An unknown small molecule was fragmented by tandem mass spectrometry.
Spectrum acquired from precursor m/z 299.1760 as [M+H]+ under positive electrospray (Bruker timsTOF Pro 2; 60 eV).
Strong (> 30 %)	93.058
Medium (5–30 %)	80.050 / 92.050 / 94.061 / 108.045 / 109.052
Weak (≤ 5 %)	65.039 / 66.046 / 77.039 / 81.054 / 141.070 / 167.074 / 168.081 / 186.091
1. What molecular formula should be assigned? C18H22N2O2
2. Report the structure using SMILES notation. CC(C)(C)NCC(=O)Nc1ccccc1Oc1ccccc1
